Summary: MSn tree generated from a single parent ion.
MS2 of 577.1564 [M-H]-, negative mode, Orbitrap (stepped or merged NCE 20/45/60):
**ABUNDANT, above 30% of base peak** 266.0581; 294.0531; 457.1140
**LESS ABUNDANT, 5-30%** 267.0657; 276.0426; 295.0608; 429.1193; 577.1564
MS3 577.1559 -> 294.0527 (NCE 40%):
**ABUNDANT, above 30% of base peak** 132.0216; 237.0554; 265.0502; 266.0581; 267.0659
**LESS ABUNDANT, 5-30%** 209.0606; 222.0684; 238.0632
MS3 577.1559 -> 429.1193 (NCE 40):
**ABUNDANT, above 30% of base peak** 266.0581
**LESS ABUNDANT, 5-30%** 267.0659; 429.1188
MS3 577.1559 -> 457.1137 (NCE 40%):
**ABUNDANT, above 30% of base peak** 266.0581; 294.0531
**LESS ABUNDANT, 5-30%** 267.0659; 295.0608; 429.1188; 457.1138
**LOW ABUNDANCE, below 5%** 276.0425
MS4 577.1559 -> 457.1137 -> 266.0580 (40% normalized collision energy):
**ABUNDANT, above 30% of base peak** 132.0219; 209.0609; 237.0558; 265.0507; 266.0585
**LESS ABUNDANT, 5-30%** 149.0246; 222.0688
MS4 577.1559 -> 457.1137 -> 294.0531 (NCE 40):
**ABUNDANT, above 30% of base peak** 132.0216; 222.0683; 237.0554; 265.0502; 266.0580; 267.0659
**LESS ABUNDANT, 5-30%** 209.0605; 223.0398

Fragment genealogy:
C27H29O14- -(C10H19O9)-> C17H10O5-
C27H29O14- -(C5H8O5)-> C22H21O9-
C27H29O14- -(C4H8O4)-> C23H21O10- -(C7H11O6)-> C16H10O4-
C27H29O14- -(C4H8O4)-> C23H21O10- -(C6H11O5)-> C17H10O5-
{"formula": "C27H30O14", "smiles": "O=c1c(-c2ccc(OC3OC(CO)C(O)C(O)C3O)cc2)coc2c(C3OC(CO)C(O)C(O)C3O)c(O)ccc12"}
